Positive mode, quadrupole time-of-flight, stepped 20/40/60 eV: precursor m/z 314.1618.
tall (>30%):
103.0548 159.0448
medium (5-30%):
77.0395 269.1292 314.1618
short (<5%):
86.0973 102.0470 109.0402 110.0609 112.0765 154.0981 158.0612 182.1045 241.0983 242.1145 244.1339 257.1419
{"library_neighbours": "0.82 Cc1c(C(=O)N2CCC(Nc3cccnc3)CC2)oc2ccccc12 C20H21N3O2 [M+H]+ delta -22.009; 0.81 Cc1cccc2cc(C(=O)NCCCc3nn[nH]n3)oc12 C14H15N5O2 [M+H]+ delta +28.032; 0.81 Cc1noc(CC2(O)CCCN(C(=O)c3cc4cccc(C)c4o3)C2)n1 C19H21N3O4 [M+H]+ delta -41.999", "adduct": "[M+H]+", "formula": "C16H19N5O2", "name": "N-ethyl-7-methyl-N-[2-(2H-1,2,3,4-tetrazol-5-yl)propyl]-1-benzofuran-2-carboxamide", "smiles": "N(CC)(CC(C)c1nn[nH]n1)C(=O)c1cc2cccc(C)c2o1"}
